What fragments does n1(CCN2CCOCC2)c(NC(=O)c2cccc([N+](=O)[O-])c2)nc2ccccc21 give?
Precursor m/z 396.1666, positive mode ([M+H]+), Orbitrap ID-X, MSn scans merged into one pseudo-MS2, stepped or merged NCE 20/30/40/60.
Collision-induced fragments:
above 30% of base peak at m/z 114.091.
5-30% at m/z 42.034 70.065 104.026 150.019 309.099 396.168.
below 5% at m/z 44.050 68.049 84.081.
